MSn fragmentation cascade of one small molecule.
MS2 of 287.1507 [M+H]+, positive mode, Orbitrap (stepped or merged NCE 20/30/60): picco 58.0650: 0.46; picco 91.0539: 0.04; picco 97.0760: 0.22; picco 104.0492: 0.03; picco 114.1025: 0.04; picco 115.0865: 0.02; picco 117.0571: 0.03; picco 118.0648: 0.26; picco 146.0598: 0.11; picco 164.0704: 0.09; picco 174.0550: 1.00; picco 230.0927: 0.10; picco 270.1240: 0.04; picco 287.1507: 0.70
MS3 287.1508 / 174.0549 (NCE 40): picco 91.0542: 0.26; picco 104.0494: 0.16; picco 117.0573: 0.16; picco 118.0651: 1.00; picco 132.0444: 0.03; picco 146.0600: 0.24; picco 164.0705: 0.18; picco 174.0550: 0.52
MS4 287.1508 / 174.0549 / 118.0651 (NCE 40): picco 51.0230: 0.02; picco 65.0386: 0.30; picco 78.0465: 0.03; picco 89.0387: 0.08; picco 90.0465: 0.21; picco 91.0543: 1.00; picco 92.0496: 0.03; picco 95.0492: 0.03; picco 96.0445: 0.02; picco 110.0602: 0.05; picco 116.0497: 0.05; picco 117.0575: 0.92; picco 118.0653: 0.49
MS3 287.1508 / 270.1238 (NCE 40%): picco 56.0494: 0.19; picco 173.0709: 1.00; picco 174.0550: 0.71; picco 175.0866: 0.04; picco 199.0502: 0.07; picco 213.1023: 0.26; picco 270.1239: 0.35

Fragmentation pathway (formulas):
C15H19N4O2+, minus H3N gives C15H16N3O2+
1. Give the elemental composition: C15H18N4O2
2. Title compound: 6-{3-[2-(methylamino)propyl]-1,2,4-oxadiazol-5-yl}-1,2,3,4-tetrahydroquinolin-2-one
3. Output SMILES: CNC(C)Cc1noc(-c2ccc3c(c2)CCC(=O)N3)n1
